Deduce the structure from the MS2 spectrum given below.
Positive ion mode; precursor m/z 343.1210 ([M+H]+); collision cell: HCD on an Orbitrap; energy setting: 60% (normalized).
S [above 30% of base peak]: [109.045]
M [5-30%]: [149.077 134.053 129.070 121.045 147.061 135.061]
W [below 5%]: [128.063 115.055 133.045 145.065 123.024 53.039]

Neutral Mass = 342.1128
Precursor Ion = C17H16FN4O3+
Fragments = 149.077 C10H10F+, 134.053 C9H7F+, 109.045 C7H6F+
Diagnostic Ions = 109.045 = fluorobenzyl
Formula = C17H15FN4O3
Rdbe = 12
Groups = benzene ring, pyrimidine, aryl fluoride
Smiles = Cn1cc(-c2noc(C3(Cc4ccc(F)cc4)CC3)n2)c(=O)[nH]c1=O
